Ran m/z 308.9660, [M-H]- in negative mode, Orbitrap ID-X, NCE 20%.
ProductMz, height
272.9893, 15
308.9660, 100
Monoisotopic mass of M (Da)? 309.9734
Provide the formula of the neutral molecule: C13H8Cl2N2OS
What's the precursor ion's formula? C13H7Cl2N2OS-
Identify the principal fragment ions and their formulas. 272.9893 C13H6ClN2OS-
Number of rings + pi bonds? 10
Output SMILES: c1(C2=NCC(=O)Nc3sc(Cl)cc32)ccccc1Cl
